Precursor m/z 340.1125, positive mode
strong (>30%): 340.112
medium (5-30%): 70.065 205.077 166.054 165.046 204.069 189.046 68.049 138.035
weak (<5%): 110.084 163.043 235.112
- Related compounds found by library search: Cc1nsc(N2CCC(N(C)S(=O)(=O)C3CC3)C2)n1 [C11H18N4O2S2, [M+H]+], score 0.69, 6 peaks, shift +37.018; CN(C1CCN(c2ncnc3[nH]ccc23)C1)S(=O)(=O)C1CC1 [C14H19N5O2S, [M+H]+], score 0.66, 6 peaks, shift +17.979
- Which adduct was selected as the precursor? [M+H]+
- Candidate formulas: C15H18FN3O3S (-0.2 ppm), C13H20F3N3S2 (+0.4 ppm), C17H22ClNO2S (-2.2 ppm), C10H13N9O5 (+3.7 ppm), C17H19ClFNO3 (+4.3 ppm); 38 CHNOPSFCl formulas within 5 ppm
- Top-ranked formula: C15H18FN3O3S
- Major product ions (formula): 205.077 C11H10FN2O+; 189.046 C10H6FN2O+; 165.046 C8H6FN2O+; 138.035 C7H5FNO+; 70.065 C4H8N+; 68.049 C4H6N+
- SMILES: CN(C1CCN(c2nc3ccc(F)cc3o2)C1)S(=O)(=O)C1CC1
- Instrument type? Orbitrap ID-X
- CE: merged NCE 20/45/60
